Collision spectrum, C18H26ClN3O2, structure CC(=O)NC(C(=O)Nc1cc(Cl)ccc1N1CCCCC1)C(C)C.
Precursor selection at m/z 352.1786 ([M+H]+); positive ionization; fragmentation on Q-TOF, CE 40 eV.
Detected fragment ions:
72.081:100[C4H10N+] 98.097:9[C6H12N+] 100.113:10[C6H14N+] 114.092:53[C6H12NO+] 155.038:5[C7H8ClN2+] 207.069:9[C11H12ClN2+] 209.084:5[C11H14ClN2+] 211.100:52[C11H16ClN2+] 235.100:7[C13H16ClN2+] 334.168:2[C18H25ClN3O+]
CCS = 182.4
